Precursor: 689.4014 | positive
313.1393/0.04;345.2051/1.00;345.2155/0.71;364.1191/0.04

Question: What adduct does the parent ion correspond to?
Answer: [2M+H]+
Question: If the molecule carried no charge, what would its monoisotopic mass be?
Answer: 344.1961
Question: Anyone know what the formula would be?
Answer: C17H24N6O2
Question: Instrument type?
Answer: Bruker timsTOF Pro 2
Question: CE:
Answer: stepped 20/40/60 eV
Question: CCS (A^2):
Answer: 264.7
